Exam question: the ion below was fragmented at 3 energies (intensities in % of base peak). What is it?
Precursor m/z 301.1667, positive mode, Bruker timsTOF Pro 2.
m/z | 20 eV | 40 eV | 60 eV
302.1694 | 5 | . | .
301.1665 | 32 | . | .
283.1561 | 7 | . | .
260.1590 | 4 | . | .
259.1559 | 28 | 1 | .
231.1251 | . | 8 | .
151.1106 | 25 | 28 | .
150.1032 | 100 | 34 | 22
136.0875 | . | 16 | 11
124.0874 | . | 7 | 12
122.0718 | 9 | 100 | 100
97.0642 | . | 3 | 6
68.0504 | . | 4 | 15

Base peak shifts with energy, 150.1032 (C8H12N3+) first, then 122.0718 (C6H8N3+) at the top of the ramp.
1. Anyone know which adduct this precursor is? [M+H]+
2. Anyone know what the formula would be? C16H20N4O2
3. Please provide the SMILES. CC(=O)Nc1ccccc1OCc1nnc(C2CCC2)n1C
